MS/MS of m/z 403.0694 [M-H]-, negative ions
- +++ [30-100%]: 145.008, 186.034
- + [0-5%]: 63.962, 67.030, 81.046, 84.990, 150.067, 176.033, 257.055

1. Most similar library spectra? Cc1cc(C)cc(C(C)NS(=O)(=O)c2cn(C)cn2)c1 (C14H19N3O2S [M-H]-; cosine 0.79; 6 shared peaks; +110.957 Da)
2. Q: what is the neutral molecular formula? C15H15F3N4O4S
3. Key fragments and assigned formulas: 186.034 C6H8N3O2S-; 145.008 C4H5N2O2S-; 81.046 C4H5N2-; 63.962 O2S-
4. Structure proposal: Cn1cnc(S(=O)(=O)NC2CCN(c3cccc(OC(F)(F)F)c3)C2=O)c1
5. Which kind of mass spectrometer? Orbitrap ID-X
6. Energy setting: NCE 30%
